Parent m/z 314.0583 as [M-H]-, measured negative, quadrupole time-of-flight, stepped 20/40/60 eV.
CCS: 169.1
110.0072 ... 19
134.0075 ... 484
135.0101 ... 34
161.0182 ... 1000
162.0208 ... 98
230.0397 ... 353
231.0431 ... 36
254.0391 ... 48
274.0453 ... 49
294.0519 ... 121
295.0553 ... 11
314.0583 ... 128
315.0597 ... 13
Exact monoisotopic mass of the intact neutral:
315.0653
State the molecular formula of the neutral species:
C13H12F3N3OS
What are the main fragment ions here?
294.0519 C13H10F2N3OS-, 274.0453 C13H9FN3OS-, 254.0391 C13H8N3OS-, 230.0397 C11H8N3OS-, 161.0182 C8H5N2S-
What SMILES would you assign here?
CC(NC(=O)CC(F)(F)F)c1nc(-c2ccncc2)cs1
